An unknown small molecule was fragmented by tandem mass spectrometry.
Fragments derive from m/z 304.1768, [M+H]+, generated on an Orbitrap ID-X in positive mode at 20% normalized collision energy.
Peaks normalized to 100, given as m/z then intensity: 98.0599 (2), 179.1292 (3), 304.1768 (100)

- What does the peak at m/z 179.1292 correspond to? C9H15N4+
- What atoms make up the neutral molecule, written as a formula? C15H21N5O2
- SMILES: n1c(N2CCN(C(=O)C3CCCC(=O)N3)CC2)ccnc1C
